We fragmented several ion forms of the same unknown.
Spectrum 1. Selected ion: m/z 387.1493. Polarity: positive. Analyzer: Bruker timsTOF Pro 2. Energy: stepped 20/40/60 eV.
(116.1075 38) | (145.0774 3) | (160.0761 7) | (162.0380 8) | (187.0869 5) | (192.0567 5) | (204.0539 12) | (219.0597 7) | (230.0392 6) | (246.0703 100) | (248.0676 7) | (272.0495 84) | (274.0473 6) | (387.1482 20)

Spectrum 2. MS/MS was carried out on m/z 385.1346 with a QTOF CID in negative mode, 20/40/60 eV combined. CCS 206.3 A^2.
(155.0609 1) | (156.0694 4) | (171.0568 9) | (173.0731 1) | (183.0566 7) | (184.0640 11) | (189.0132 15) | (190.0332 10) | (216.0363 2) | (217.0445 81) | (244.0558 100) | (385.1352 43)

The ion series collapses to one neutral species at 386.1420 from 387.1493 as [M+H]+; 386.1419 from 385.1346 as [M-H]-.
What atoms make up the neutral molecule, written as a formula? C19H22N4O3S
Write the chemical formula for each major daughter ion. from the [M+H]+ precursor, 272.0495 C13H10N3O2S+; 246.0703 C12H12N3OS+; 230.0392 C11H8N3OS+; 116.1075 C6H14NO+
What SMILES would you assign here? CC(NC(=O)Nc1nc(-c2ccc3c(c2)CCC(=O)N3)cs1)C1CCOC1
